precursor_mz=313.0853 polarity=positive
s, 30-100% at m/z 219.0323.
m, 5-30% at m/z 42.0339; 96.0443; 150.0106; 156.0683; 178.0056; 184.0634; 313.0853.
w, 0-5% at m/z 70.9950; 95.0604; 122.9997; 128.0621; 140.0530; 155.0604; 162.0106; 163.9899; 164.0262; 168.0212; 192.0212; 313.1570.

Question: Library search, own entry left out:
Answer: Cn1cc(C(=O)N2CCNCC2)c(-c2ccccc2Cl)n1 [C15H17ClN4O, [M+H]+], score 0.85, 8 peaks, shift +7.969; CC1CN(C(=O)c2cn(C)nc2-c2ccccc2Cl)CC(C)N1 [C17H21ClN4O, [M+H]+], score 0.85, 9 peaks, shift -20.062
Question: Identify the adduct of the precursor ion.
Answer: [M+H]+
Question: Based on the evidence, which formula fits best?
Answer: C16H13ClN4O
Question: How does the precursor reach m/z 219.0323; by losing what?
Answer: C5H6N2
Question: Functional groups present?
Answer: amide; benzene ring; pyridine; pyrazole; aryl chloride
Question: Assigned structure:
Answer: Cn1cc(C(=O)Nc2ccncc2)c(-c2ccccc2Cl)n1
Question: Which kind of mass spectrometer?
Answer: Orbitrap ID-X
Question: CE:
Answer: merged NCE 20/30/60
